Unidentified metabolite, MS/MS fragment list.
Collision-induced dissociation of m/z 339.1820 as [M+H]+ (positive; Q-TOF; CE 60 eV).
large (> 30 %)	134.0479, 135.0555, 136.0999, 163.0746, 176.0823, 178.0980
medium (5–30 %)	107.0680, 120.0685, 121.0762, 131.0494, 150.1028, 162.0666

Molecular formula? C19H22N4O2
Inferred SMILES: CN(Cc1cc2ccccc2o1)C(=O)NCc1ccnc(N(C)C)c1
